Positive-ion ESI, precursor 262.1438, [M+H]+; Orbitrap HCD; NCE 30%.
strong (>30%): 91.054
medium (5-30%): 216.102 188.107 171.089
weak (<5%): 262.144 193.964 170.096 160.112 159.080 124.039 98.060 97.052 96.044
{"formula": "C15H19NO3", "smiles": "CCOC(=O)C1CCN(Cc2ccccc2)CC1=O"}
